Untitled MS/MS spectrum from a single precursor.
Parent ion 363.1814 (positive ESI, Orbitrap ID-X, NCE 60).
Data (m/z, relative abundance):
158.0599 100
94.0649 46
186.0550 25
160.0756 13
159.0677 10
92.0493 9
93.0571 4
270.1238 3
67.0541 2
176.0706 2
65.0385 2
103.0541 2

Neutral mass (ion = [M+H]+): 363.1814 - 1.0073 = 362.1741 Da.
Of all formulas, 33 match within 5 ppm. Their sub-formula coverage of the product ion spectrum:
C21H22N4O2 -0.4 ppm, 100%
C16H23ClN8 +1.9 ppm, 100%
C15H28Cl2N6 -3.1 ppm, 99%
C18H23FN4O3 -3.6 ppm, 100%
C19H27N2O3P -5.0 ppm, 100%
In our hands C21H22N4O2 and C16H23ClN8 covered the product ions equally; we went with C21H22N4O2 (-0.4 ppm, RDBE 13).
Annotated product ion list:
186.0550 C11H8NO2+, loss of C10H15N3
160.0756 C10H10NO+, loss of C11H13N3O
159.0677 C10H9NO+, loss of C11H14N3O
158.0599 C10H8NO+, loss of C11H15N3O
94.0649 C6H8N+, loss of C15H15N3O2
These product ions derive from COc1ccc2nccc(C(=O)N3CCN(Cc4cccnc4)CC3)c2c1, molecular formula C21H22N4O2.
